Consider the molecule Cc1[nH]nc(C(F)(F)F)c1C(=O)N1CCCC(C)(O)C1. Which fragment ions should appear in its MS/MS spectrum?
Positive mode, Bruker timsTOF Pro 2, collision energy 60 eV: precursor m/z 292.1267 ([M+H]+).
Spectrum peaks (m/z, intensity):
strong (>30%): 177.028 [C6H4F3N2O+] 157.021 101.020 98.097 [C6H12N+] 75.005
medium (5-30%): 134.022 [C5H3F3N+] 117.058 115.995 96.080 [C6H10N+] 83.074 [C5H9N+] 82.029 70.066 [C4H8N+]
Ion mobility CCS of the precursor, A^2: 157.4
